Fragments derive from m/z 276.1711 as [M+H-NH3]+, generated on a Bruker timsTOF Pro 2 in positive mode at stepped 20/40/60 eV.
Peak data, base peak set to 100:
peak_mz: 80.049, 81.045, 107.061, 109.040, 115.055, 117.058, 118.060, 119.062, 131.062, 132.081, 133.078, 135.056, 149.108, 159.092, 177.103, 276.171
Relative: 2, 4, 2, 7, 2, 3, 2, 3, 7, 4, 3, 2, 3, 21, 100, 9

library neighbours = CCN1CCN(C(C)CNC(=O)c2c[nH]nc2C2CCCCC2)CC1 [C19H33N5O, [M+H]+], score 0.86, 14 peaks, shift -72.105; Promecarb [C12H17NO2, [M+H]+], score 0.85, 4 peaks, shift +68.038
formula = C15H24N4O2
precursor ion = C15H22N3O2+
fragments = 177.103 C10H13N2O+, 159.092 C10H11N2+, 132.081 C9H10N+, 131.062 C8H7N2+, 119.062 C7H7N2+, 117.058 C8H7N+, 109.040 C5H5N2O+, 81.045 C4H5N2+
smiles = CC(C)N(CC(N)=O)C(=O)c1c[nH]nc1C1CCCCC1
name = 2-[1-(3-cyclohexyl-1H-pyrazol-4-yl)-N-(propan-2-yl)formamido]acetamide
